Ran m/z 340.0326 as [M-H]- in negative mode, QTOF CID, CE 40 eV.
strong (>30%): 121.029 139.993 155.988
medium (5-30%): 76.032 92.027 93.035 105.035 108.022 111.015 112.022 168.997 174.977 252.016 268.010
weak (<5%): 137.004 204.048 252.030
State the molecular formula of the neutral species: C14H15NO5S2. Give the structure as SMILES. CCOc1ccc(S(=O)(=O)Nc2cscc2C)cc1C(=O)O.
